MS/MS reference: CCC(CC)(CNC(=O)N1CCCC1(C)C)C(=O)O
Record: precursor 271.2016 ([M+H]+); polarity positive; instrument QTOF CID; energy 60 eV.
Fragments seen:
84.0807	100% C5H10N+
83.0856	28% C6H11+
82.0650	6% C5H8N+
126.0921	5% C7H12NO+
81.0702	4% C6H9+
98.0962	3% C6H12N+
CCS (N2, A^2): 164.8
